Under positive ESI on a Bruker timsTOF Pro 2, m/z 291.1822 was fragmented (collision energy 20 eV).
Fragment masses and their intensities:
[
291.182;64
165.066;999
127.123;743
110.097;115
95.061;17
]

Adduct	[M+H]+
Neutral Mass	290.1743
Precursor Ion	C15H23N4O2+
Fragments	165.066 C8H9N2O2+, 127.123 C7H15N2+, 110.097 C7H12N+
Formula	C15H22N4O2
Rdbe	7
Groups	methoxy, primary amine, urea, pyridine, pyrrolidine
Smiles	C1CCC12CN(C(=O)Nc1cc(COC)ccn1)CC2N
